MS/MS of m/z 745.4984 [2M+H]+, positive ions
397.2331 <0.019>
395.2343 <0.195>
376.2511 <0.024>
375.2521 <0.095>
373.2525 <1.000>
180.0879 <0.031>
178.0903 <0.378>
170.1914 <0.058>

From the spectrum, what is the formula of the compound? C19H36N2O3S. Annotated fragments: 178.0903 C7H16NO2S+; 170.1914 C11H24N+. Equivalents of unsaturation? 3. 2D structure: CC1CC(CCNC(=O)NC2CCCC(S(C)(=O)=O)C2)CC(C)(C)C1. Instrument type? Bruker timsTOF Pro 2. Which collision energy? 40 eV. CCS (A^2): 283.4.
